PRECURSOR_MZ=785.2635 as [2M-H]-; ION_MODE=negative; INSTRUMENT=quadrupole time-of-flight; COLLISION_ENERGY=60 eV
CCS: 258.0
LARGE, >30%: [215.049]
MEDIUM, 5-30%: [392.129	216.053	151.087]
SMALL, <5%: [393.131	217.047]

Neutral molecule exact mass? 393.1358. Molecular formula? C18H23N3O5S. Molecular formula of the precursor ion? C36H45N6O10S2-. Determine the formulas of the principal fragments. 215.049 C8H11N2O3S-; 151.087 C8H11N2O-. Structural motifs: carboxylic acid; aniline nitrogen; sulfonamide; benzene ring; pyrazole. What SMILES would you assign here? CC(C)(C(=O)O)c1ccc(NS(=O)(=O)c2cnn(C3CCOCC3)c2)cc1.
